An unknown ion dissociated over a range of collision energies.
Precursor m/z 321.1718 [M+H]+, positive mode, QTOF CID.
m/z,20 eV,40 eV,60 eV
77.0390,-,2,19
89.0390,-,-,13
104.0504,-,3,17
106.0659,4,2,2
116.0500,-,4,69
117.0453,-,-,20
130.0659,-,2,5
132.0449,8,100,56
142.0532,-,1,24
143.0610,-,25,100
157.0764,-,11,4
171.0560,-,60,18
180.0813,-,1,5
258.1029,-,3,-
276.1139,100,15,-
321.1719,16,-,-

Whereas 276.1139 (C17H14N3O+) is the most intense fragment under gentle conditions, 143.0610 (C9H7N2+) prevails under harsh ones.
1. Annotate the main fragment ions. 276.1139 C17H14N3O+; 171.0560 C10H7N2O+; 157.0764 C10H9N2+; 143.0610 C9H7N2+; 142.0532 C9H6N2+; 132.0449 C8H6NO+; 117.0453 C7H5N2+; 116.0500 C8H6N+
2. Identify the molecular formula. C19H20N4O
3. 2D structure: CCNCc1ccccc1NC(=O)c1cccc(-n2cccn2)c1
